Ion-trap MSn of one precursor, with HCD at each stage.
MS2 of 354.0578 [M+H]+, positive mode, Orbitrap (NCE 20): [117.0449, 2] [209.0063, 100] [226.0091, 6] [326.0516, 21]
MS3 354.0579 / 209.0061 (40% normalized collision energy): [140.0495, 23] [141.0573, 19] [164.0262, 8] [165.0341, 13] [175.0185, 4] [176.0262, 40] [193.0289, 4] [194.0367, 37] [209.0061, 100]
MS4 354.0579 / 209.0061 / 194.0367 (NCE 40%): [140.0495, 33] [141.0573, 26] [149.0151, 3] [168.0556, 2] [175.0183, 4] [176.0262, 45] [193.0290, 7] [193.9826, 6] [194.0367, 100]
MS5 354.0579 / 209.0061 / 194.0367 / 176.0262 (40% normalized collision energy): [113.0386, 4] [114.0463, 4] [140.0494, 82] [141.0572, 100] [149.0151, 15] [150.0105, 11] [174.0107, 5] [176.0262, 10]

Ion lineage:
C17H13ClN5S+, minus C7H5N4 gives C10H8ClNS+
Formula: C17H12ClN5S. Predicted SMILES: Cc1cc(Sc2nnnn2-c2ccccc2)nc2ccc(Cl)cc12. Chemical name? 6-chloro-4-methyl-2-quinolinyl 1-phenyl-1H-tetraazol-5-yl sulfide.
